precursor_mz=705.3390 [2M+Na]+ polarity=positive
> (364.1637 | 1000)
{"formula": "C19H23N3O3", "rdbe": "10", "instrument": "Bruker timsTOF Pro 2", "collision_energy": "20/40/60 eV combined", "ccs": "253.8"}
